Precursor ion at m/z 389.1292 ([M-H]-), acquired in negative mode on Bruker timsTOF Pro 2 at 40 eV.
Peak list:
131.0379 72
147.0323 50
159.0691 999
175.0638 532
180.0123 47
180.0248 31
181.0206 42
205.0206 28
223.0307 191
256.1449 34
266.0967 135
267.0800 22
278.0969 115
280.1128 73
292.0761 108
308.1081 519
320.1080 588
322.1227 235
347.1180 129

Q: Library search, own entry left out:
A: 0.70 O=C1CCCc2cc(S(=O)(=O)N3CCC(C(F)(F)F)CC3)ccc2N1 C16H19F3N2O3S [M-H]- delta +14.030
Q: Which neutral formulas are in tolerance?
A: C18H22N4O4S (+0.8 ppm), C11H25ClFN6O4P (+4.4 ppm), C14H30O8S2 (-4.4 ppm), C13H28FN2O6PS (-6.4 ppm); 139 CHNOPSFCl formulas within 10 ppm
Q: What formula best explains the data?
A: C18H22N4O4S
Q: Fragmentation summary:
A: 322.1227 C15H20N3O3S-, 320.1080 C15H18N3O3S-, 308.1081 C14H18N3O3S-
Q: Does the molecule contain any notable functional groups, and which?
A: lactam; tertiary amine; sulfonamide; benzene ring; piperazine
Q: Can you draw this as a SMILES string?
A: O=C1CCCc2cc(S(=O)(=O)N3CCN(Cc4ccon4)CC3)ccc2N1
